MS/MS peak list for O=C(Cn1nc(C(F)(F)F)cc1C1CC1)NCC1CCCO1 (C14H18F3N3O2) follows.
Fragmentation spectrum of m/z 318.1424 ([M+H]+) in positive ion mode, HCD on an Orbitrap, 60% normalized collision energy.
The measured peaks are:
+++ 30-100% at m/z 43.0178 [C2H3O+], 57.0697 [C4H9+], 67.0540 [C5H7+], 85.0646 [C5H9O+], 169.0571 [C8H7F2N2+], 189.0633 [C8H8F3N2+].
++ 5-30% at m/z 41.0385 [C3H5+], 55.0541 [C4H7+], 57.0334 [C3H5O+], 65.0384 [C5H5+], 81.0332 [C5H5O+], 84.0806 [C5H10N+], 91.0540, 119.0490, 119.0596, 141.0481.
